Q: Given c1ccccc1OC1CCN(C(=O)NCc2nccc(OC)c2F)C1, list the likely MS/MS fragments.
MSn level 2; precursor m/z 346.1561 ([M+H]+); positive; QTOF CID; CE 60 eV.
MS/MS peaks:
strong (>30%): 140.051 [C7H7FNO+]
medium (5-30%): 106.029 [C6H4NO+] 78.034 [C5H4N+] 91.055 [C7H7+] 119.049 [C8H7O+] 110.040 [C6H5FN+] 83.030
weak (<5%): 112.056 [C6H7FN+]
CCS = 185.5
